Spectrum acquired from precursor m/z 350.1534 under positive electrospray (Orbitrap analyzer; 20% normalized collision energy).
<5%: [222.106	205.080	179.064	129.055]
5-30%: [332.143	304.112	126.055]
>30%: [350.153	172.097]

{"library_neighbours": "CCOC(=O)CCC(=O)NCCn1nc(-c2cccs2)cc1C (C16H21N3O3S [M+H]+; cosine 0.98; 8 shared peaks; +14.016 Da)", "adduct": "[M+H]+", "candidate_formulas": "C17H23N3O3S (+0.3 ppm), C12H26F2NO6P (-1.3 ppm), C16H25ClFNO4 (+1.5 ppm), C20H19F4N (+2.2 ppm), C11H26Cl2FN5O2 (+3.9 ppm); 33 CHNOPSFCl formulas within 5 ppm", "formula": "C17H23N3O3S", "smiles": "CCOC(=O)CCC(=O)NCCn1nc(C)c(-c2ccsc2)c1C"}
